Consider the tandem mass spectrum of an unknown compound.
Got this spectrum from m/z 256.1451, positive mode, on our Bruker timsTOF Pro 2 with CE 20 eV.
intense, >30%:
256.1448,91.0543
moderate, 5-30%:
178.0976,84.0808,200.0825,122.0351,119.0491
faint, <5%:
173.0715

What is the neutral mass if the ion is [M+H]+? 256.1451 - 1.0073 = 255.1378 Da.
There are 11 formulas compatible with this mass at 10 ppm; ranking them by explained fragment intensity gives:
C15H17N3O +2.6 ppm, 100%
C12H18FN3O2 -1.9 ppm, 89%
C13H22NO2P -3.9 ppm, 68%
C8H14FN9 +8.6 ppm, 61%
Selected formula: C15H17N3O (error +2.6 ppm, RDBE 9).
How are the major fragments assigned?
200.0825 C11H10N3O+, loss of butene (C4H8)
178.0976 C9H12N3O+, loss of benzene (C6H6)
122.0351 C5H4N3O+, loss of C10H14
91.0543 C7H7+, loss of C8H11N3O; benzyl/tropylium
Which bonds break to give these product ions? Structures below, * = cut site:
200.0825 *Nc1oc(Cc2ccccc2)nc1C#N
178.0976 *Cc1nc(C#N)c(NCC(C)C)o1
91.0543 *Cc1ccccc1
The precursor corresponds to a C15H17N3O species with structure CC(C)CNc1oc(Cc2ccccc2)nc1C#N.
Heads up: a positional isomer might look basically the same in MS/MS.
